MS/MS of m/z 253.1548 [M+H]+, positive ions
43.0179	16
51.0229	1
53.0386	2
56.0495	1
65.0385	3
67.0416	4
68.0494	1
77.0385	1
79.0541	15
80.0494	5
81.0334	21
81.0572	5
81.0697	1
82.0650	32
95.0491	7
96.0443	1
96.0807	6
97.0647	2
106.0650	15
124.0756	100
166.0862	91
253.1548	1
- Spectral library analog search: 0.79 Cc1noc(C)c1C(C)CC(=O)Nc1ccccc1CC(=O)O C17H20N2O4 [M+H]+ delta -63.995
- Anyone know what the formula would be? C13H20N2O3
- Main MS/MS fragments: 166.0862 C9H12NO2+; 124.0756 C7H10NO+; 106.0650 C7H8N+; 95.0491 C6H7O+; 82.0650 C5H8N+; 81.0334 C5H5O+; 79.0541 C6H7+; 43.0179 C2H3O+
- Which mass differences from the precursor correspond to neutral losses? C4H9NO (morpholine) to 166.0862
- What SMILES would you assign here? c1cc(C)oc1C(CNC(C)=O)N1CCOCC1
- Instrument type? Orbitrap ID-X, MSn scans merged into one pseudo-MS2
- CE: merged NCE 15/20/40/60
